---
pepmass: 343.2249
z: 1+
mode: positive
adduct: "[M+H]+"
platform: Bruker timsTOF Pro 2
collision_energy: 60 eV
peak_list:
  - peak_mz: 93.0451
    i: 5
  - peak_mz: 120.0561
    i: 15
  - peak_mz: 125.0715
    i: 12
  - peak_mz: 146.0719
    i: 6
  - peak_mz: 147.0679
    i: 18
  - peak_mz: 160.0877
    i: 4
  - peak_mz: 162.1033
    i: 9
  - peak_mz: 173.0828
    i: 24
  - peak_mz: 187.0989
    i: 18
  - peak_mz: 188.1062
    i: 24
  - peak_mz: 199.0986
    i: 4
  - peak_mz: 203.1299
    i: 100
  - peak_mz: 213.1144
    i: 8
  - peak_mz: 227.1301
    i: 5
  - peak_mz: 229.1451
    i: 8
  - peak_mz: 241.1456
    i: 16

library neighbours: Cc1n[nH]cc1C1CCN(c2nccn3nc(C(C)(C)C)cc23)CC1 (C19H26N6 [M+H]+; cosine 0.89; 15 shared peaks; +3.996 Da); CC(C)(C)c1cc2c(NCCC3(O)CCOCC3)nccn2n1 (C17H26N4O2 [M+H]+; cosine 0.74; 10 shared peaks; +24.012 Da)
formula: C18H26N6O
groups: urea, piperidine, pyrazole
smiles: CC(C)(C)c1cc2c(N3CCC(N4CCNC4=O)CC3)nccn2n1
name: 1-(1-{2-tert-butylpyrazolo[1,5-a]pyrazin-4-yl}piperidin-4-yl)imidazolidin-2-one
